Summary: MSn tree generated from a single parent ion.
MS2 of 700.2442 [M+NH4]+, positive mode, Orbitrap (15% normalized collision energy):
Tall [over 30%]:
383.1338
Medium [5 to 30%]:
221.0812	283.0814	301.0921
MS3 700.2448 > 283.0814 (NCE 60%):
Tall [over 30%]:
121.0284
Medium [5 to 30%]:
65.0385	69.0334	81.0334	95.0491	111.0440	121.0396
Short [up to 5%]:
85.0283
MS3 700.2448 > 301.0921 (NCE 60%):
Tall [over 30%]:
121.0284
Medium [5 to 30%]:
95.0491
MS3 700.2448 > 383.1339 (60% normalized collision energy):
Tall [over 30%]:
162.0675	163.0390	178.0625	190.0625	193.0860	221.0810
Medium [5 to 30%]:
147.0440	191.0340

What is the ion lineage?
C31H42NO17+ -(C18H27NO10)-> C13H15O7+
C31H42NO17+ -(C18H25NO9)-> C13H17O8+
C31H42NO17+ -(C13H19NO8)-> C18H23O9+
{"formula": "C31H38O17", "smiles": "COc1cc(C=CC(=O)OC2C(O)C(CO)OC2(CO)OC2OC(COC(=O)c3ccc(O)cc3)C(O)C(O)C2O)cc(OC)c1OC", "name": "Tenuifoliside A", "main_family": "Polygalaceae"}
